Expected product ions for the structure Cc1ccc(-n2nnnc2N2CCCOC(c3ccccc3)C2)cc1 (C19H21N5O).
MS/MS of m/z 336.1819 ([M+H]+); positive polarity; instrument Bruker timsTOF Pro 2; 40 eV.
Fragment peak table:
248.119 26
233.108 36
222.115 70
221.108 25
160.087 99
147.080 100 C10H11O+
146.074 43
